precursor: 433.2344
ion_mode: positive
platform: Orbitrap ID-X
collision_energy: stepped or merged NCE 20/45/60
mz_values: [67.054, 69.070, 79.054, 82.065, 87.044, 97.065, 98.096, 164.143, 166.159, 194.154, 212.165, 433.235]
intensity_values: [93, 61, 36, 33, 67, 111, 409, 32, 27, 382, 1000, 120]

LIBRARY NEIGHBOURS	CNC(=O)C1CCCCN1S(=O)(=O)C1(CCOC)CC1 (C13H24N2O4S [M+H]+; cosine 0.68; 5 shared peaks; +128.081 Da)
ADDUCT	[M+H]+
CANDIDATE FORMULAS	C29H30F2O (+1.5 ppm), C23H32N2O6 (+2.5 ppm), C12H31F2N10O3P (-3.5 ppm); 64 CHNOPSFCl formulas within 5 ppm
FORMULA	C23H32N2O6
SMILES	c1cc(OC2CCOC2)c2c(OCC3CCN(CC4(O)CCOCC4)CC3)noc2c1
